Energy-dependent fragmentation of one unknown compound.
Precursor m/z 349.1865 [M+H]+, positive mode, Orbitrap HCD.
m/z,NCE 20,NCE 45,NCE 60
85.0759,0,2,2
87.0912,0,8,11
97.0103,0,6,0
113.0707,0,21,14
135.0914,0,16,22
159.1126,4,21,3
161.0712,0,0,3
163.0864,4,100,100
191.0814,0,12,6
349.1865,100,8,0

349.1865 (C17H25N4O4+) dominates at low energy and 163.0864 (C9H11N2O+) at high energy.
Question: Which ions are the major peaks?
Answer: 191.0814 C10H11N2O2+; 163.0864 C9H11N2O+; 159.1126 C7H15N2O2+; 135.0914 C8H11N2+; 113.0707 C5H9N2O+; 87.0912 C4H11N2+
Question: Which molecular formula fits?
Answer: C17H24N4O4
Question: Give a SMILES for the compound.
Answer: CCOC(=O)N1CCN(C(=O)C2CCc3nn(C)c(=O)cc3C2)CC1
